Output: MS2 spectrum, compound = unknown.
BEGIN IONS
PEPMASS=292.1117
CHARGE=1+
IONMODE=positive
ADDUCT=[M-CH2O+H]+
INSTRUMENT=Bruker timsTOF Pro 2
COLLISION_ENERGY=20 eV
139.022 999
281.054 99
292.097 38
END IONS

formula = C15H19N3O3S
smiles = c1c(C)sc(C)c1C(=O)N1CC(OC)CC1c1nc(C)no1
